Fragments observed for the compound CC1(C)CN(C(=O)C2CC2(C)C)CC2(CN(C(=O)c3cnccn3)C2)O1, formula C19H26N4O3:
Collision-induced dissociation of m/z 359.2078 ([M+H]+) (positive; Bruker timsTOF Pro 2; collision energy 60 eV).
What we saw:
big peaks [over 30%]: [79.0291 [C4H3N2+] 97.0650 [C6H9O+] 140.1077 [C8H14NO+]]
mid-size peaks [5 to 30%]: [67.0419 [C4H5N+] 67.0543 [C5H7+] 68.0502 [C4H6N+] 69.0694 [C5H9+] 77.0389 [C6H5+] 79.0545 [C6H7+] 80.0494 [C5H6N+] 81.0702 [C6H9+] 82.0662 [C5H8N+] 84.0812 [C5H10N+] 93.0712 [C7H9+] 94.0644 [C6H8N+] 105.0698 [C8H9+] 107.0241 [C5H3N2O+] 107.0719 122.0961 [C8H12N+]]
CCS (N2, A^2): 185.9
